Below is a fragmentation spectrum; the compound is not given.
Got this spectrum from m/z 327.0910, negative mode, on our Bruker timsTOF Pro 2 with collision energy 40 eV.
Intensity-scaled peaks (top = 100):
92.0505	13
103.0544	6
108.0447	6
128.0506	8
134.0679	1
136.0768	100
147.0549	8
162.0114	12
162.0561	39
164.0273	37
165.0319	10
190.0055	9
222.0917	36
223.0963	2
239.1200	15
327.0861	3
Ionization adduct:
[M-H]-
Formula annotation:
C18H17ClN2O2
Structure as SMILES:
Cc1ccc(NC(=O)Cc2c[nH]c3cc(Cl)ccc23)c(C)c1O
